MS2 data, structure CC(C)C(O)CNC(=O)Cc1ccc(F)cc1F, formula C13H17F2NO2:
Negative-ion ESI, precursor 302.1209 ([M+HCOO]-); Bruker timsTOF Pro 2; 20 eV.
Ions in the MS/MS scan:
127.0365; 2 = C7H5F2- | 150.0348; 4 | 164.0509; 13 | 236.1090; 100 = C13H15FNO2-
